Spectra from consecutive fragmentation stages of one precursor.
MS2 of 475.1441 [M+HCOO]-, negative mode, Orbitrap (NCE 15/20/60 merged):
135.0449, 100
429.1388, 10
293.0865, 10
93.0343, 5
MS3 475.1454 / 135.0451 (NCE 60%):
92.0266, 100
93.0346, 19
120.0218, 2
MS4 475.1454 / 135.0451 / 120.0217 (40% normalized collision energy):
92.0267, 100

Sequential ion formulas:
C20H27O13-, minus C12H20O11 gives C8H7O2-, minus CH3 gives C7H4O2-
Neutral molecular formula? C19H26O11
Identify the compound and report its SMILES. O1C(COC2OCC(O)C(O)C2O)C(O)C(O)C(O)C1Oc1ccc(C(C)=O)cc1
Compound: Bungeiside C
Family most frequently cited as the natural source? Asteraceae
